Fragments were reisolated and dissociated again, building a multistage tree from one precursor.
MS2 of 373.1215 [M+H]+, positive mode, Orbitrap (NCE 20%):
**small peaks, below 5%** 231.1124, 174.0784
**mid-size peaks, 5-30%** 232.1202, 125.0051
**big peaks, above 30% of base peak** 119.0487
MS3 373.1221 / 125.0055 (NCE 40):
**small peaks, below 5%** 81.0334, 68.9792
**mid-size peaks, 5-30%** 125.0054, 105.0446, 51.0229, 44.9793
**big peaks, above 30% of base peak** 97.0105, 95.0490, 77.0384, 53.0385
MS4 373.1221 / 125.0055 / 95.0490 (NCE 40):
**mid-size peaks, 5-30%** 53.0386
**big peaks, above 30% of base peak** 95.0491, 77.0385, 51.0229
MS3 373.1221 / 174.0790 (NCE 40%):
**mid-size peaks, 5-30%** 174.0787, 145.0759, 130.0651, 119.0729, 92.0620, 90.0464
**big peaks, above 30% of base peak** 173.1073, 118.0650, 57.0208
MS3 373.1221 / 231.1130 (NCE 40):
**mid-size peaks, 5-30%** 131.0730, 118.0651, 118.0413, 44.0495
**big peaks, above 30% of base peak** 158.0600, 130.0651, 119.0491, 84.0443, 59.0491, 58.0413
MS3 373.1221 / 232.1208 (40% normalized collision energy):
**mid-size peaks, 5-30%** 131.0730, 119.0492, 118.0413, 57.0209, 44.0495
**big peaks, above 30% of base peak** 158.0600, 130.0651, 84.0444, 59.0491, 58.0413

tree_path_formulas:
C19H21N2O4S+, minus C13H16N2O3 gives C6H5OS+
C19H21N2O4S+, minus C9H11O3S gives C10H10N2O+
C19H21N2O4S+, minus C6H6O2S gives C13H15N2O2+
C19H21N2O4S+, minus C6H5O2S gives C13H16N2O2+
So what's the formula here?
C19H20N2O4S
What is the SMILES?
COCCNc1oc(-c2ccccc2C)nc1S(=O)(=O)c1ccccc1
